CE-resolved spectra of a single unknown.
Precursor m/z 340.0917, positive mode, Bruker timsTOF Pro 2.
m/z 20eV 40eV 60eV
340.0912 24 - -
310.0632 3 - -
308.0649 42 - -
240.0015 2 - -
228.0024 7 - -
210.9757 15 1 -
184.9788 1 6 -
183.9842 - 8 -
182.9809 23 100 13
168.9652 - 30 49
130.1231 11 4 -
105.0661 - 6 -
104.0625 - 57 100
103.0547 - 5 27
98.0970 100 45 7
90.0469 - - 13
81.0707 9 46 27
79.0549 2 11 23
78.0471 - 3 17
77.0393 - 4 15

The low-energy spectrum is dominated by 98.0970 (C6H12N+), the high-energy spectrum by 104.0625 (C8H8+).
Q: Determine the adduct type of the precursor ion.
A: [M+H]+
Q: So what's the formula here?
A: C16H22BrNO2
Q: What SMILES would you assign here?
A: COCC1(CNC(=O)CCc2ccccc2Br)CCC1
